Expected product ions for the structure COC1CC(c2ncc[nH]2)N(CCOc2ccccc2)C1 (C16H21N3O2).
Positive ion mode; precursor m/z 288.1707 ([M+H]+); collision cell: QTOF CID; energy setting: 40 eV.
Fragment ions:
**large (30-100%)** 94.0658 [C6H8N+], 188.1080 [C12H14NO+], 220.1341 [C13H18NO2+]
**medium (5-30%)** 96.0815 [C6H10N+], 121.0657 [C8H9O+]
**small (0-5%)** 77.0389 [C6H5+], 78.0344 [C5H4N+], 93.0577 [C6H7N+], 93.0703 [C7H9+], 127.1000 [C7H13NO+]
CCS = 167.0
